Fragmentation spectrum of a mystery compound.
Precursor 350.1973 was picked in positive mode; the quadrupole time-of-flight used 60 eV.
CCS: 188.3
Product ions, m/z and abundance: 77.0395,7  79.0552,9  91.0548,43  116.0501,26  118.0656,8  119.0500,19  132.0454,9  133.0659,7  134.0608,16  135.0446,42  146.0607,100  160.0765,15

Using [M+H]+, the arithmetic 350.1973 - 1.0073 gives 349.1900 Da for M.
My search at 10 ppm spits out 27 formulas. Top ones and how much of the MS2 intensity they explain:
C12H25ClFN9 -1.5 ppm, 89%
C19H27NO5 +3.2 ppm, 100%
C17H24FN5O2 -4.0 ppm, 100%
C18H28N3O2P -5.4 ppm, 100%
C19H28ClN3O -5.9 ppm, 100%
Fragment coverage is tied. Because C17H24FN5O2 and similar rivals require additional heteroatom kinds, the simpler C19H27NO5 is chosen (+3.2 ppm; RDBE 7).
Sub-formulas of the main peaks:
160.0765 C10H10NO+, loss of C9H18O4
146.0607 C9H8NO+, loss of C10H20O4
135.0446 C8H7O2+, loss of C11H21NO3
134.0608 C8H8NO+, loss of C11H20O4
119.0500 C8H7O+, loss of C11H21NO4
116.0501 C8H6N+, loss of C11H22O5
91.0548 C7H7+, loss of C12H21NO5; benzyl/tropylium
Give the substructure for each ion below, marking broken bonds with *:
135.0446 *OCc1ccccc1C(*)=O
134.0608 *Cc1ccccc1C(=O)N*
119.0500 *Cc1ccccc1C(*)=O
91.0548 *Cc1ccccc1*
Result: (2R)-4-methyl-2-({2-[(oxan-4-yloxy)methyl]phenyl}formamido)pentanoic acid | C19H27NO5 | CC(C)CC(NC(=O)c1ccccc1COC1CCOCC1)C(=O)O
